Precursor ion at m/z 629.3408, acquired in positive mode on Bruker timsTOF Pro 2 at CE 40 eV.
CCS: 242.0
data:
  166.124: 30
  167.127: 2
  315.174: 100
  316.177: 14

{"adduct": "[2M+H]+", "formula": "C15H26N2O3S", "smiles": "CC1CN(C(=O)NCC2CCCS2(=O)=O)C2CCCCC12"}
